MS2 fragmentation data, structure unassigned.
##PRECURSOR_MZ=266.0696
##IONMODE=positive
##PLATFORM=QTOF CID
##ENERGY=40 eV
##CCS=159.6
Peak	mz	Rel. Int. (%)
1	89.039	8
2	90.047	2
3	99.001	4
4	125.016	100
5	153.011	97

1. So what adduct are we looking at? [M+H]+
2. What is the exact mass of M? 265.0618
3. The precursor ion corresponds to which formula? C12H13ClN3O2+
4. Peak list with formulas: 153.011 C8H6ClO+, 125.016 C7H6Cl+, 89.039 C7H5+
5. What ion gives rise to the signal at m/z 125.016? C7H6Cl+
6. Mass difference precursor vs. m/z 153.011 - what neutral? C4H7N3O
7. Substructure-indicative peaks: 125.016 = chlorobenzyl
8. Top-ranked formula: C12H12ClN3O2
9. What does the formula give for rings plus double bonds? 8
10. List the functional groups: amide, benzene ring, aryl chloride
11. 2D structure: Cc1nc(CNC(=O)c2ccc(C)c(Cl)c2)no1
